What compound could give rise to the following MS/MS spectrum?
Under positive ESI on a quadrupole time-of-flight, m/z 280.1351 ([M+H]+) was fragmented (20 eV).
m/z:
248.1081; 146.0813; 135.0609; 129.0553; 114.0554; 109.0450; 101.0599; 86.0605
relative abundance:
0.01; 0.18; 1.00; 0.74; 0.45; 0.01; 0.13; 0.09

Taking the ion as [M+H]+, the neutral mass is 280.1351 - 1.0073 = 279.1278 Da.
10 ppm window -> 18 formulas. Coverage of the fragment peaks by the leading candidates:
C12H19F2NO4 -1.4 ppm, 61%
C15H18FNO3 +2.7 ppm, 100%
C8H15F2N7O2 +8.2 ppm, 65%
C10H21N3O4S +9.1 ppm, 61%
C12H22FNO3S -9.4 ppm, 61%
Fragments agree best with C15H18FNO3, which has 7 rings plus double bonds and a +2.7 ppm error.
Consistent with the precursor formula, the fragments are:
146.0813 C6H12NO3+, loss of C9H7F
135.0609 C9H8F+, loss of C6H11NO3
129.0553 C6H9O3+, loss of C9H10FN
114.0554 C5H8NO2+, loss of C10H11FO
101.0599 C5H9O2+, loss of C10H10FNO
Proposed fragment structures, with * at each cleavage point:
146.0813 *NC(=O)CCCC(=O)OC
135.0609 *C1CCc2ccc(F)cc21
129.0553 *C(=O)CCCC(=O)OC
114.0554 *NC(=O)CCCC(*)=O
Answer: C15H18FNO3, COC(=O)CCCC(=O)NC1CCc2ccc(F)cc21
